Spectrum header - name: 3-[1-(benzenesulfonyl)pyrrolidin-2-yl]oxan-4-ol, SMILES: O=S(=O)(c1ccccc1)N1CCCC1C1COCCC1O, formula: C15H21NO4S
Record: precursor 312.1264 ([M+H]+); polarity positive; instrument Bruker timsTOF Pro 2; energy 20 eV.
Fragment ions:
- 312.1270=37 = C15H22NO4S+
- 294.1163=200 = C15H20NO3S+
- 264.1062=75 = C14H18NO2S+
- 210.0590=999 = C10H12NO2S+
- 170.0278=55 = C7H8NO2S+
- 153.1154=36 = C9H15NO+
- 152.1077=29 = C9H14NO+
- 141.0016=69 = C6H5O2S+
